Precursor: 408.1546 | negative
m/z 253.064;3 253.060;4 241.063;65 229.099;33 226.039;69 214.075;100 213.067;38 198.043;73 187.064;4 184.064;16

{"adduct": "[M-H]-", "formula": "C20H22F3N3O3", "precursor_ion": "C20H21F3N3O3-", "smiles": "COc1cc(OC)cc(-c2cccc(NC(=O)C3CCN(CC(F)(F)F)C3)n2)c1", "instrument": "Bruker timsTOF Pro 2", "collision_energy": "60 eV", "ccs": "199.6"}
